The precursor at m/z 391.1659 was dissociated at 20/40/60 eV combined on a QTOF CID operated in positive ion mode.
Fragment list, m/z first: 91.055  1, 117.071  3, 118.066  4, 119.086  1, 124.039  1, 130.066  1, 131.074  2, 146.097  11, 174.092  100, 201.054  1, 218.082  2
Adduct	[M+H]+
Neutral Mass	390.1580
Formula	C23H22N2O4
Smiles	CC(NC(=O)c1occc1COc1ccccc1)c1ccc2c(c1)CC(=O)N2C
